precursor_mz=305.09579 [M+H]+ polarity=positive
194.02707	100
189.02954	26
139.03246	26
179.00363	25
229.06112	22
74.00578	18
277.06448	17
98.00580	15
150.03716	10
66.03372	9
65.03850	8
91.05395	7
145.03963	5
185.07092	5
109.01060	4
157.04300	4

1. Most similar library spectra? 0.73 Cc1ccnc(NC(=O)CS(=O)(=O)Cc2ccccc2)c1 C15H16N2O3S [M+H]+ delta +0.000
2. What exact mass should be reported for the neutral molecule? 304.0882
3. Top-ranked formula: C15H16N2O3S
4. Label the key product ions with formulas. 277.06448 C13H13N2O3S+, 229.06112 C12H9N2O3+, 139.03246 C6H7N2S+
5. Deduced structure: CCOC(=O)c1ccc(Oc2cc(C)nc(SC)n2)cc1
6. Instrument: Orbitrap ID-X
7. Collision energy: NCE 60%
